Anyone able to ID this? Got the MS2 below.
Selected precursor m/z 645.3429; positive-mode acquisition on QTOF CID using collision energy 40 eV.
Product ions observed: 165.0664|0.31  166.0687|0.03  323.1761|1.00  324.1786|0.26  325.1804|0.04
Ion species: [2M+H]+. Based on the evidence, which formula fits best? C20H22N2O2. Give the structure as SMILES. NC(=O)c1cccc(C(=O)NC2CCC(c3ccccc3)CC2)c1.
